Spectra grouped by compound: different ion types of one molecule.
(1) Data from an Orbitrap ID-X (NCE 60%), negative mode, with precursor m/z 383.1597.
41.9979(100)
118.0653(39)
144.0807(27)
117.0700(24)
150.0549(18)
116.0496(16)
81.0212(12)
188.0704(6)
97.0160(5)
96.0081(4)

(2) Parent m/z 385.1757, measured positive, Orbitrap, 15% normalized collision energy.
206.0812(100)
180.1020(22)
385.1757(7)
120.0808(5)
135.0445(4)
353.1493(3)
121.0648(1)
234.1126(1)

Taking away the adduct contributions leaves 384.1670 from 383.1597 as [M-H]-, 384.1684 from 385.1757 as [M+H]+.
FORMULA	C21H24N2O5
FRAGMENTS	from the [M-H]- precursor, 150.0549 C8H8NO2-; 144.0807 C10H10N-; 118.0653 C8H8N-; 117.0700 C9H9-; 41.9979 CNO-
SMILES	COC(=O)C(Cc1ccccc1)NC(=O)CCNC(=O)c1cccc(OC)c1
